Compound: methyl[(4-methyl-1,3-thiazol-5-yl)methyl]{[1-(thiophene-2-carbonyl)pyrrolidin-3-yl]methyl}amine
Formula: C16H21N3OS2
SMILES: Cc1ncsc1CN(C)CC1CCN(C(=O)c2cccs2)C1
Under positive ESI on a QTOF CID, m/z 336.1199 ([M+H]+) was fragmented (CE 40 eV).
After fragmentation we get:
m/z: 225.106 | I: 5 C11H17N2OS+
m/z: 194.064 | I: 2 C10H12NOS+
m/z: 114.018 | I: 5
m/z: 112.022 | I: 100 C5H6NS+
m/z: 110.990 | I: 22 C5H3OS+
m/z: 85.011 | I: 10 C4H5S+
Collision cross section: 172.9
